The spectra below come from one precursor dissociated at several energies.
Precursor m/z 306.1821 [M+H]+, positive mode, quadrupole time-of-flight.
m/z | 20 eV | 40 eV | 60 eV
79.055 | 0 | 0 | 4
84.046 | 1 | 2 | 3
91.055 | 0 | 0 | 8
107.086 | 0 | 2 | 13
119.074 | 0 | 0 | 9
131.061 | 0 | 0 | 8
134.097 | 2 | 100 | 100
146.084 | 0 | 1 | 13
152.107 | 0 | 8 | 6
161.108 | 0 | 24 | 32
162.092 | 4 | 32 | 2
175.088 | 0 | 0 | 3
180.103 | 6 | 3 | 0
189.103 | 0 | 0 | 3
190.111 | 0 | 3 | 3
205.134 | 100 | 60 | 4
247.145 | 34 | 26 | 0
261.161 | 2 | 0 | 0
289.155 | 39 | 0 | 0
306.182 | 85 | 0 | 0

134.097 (C9H12N+) becomes the base peak at high energy, while 205.134 (C12H17N2O+) holds that role at low energy.
fragments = 289.155 C16H21N2O3+, 247.145 C14H19N2O2+, 205.134 C12H17N2O+, 162.092 C10H12NO+, 161.108 C10H13N2+, 146.084 C9H10N2+, 134.097 C9H12N+
formula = C16H23N3O3
smiles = CC(C)(C)c1ccc(C(=O)N2CCOCC2CC(N)=O)nc1
